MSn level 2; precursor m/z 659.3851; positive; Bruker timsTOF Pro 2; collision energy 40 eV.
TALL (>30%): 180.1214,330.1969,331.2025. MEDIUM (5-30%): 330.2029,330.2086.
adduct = [2M+H]+
neutral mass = 329.1903
formula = C19H24FN3O
precursor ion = C38H49F2N6O2+
